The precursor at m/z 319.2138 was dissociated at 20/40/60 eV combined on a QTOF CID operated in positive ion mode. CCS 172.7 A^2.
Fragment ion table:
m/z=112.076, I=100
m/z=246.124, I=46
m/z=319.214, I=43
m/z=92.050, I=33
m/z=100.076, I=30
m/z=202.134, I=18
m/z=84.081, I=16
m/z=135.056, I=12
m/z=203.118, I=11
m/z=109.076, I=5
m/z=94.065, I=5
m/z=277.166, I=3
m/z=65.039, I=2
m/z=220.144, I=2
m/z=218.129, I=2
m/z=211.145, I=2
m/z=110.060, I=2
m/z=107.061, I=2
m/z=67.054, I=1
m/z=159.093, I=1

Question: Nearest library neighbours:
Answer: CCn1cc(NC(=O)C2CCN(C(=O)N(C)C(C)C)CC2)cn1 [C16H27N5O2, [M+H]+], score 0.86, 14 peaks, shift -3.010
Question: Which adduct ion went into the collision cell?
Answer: [M+H]+
Question: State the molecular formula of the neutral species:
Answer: C17H26N4O2
Question: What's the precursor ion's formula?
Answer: C17H27N4O2+
Question: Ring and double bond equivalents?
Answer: 7
Question: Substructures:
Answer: amide; urea; pyridine; piperidine
Question: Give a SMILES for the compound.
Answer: CC(C)N(C)C(=O)N1CCC(C(=O)NCc2cccnc2)CC1
Question: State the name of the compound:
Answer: N1-methyl-N1-(propan-2-yl)-N4-[(pyridin-3-yl)methyl]piperidine-1,4-dicarboxamide
